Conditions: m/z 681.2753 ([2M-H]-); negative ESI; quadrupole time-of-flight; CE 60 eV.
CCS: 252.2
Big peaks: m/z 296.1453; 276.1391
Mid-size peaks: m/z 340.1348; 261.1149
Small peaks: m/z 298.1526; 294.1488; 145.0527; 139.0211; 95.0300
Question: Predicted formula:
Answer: C20H20FNO3
Question: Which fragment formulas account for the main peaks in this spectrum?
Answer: 296.1453 C19H19FNO-, 276.1391 C19H18NO-
Question: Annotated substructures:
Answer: carboxylic acid; amide; benzene ring; piperidine; aryl fluoride
Question: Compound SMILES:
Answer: CC1(c2ccccc2)CCCN(C(=O)c2ccc(C(=O)O)cc2F)C1
